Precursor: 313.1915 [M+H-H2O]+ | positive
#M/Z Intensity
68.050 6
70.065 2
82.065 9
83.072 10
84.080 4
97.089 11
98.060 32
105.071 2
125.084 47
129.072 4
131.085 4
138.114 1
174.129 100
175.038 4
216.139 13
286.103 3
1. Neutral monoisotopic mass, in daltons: 330.1943
2. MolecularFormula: C19H26N2O3
3. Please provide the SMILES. O=C1CCCC(CC(=O)N2CCC(c3ccccc3CO)CC2)N1
4. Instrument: Bruker timsTOF Pro 2
5. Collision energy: 40 eV
6. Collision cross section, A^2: 167.4
